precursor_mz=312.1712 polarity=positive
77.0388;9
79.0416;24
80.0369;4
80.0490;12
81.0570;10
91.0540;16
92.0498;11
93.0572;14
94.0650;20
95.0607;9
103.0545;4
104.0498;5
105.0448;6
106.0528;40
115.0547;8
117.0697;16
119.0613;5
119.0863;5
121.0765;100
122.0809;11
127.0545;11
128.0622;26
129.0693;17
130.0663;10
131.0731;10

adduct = [M+H]+
neutral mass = 311.1634
formula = C18H21N3O2
fragments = 129.0693 C10H9+; 128.0622 C10H8+; 121.0765 C7H9N2+; 117.0697 C9H9+; 106.0528 C6H6N2+; 91.0540 C7H7+; 80.0490 C5H6N+; 79.0416 C5H5N+
diagnostic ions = 91.0540 = benzyl/tropylium
groups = amide; alcohol; benzene ring; pyridine
smiles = CN(C)c1ccnc(C(=O)N2CCc3ccccc3C2CO)c1
instrument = Bruker timsTOF Pro 2
collision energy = 60 eV
ccs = 175.1
